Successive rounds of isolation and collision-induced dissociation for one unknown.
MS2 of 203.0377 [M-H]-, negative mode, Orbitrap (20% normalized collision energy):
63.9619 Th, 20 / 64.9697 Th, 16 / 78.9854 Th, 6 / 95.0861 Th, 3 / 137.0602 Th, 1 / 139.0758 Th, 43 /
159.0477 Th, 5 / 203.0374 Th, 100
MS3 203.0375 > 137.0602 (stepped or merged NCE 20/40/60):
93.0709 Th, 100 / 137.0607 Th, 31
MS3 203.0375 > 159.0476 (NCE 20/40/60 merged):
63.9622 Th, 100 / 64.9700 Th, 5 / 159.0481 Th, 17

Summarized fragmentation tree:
C8H11O4S- -(H2O2S)-> C8H9O2-
C8H11O4S- -(CO2)-> C7H11O2S-
FORMULA	C8H12O4S
SMILES	O=C(O)C1CC12CCS(=O)(=O)CC2
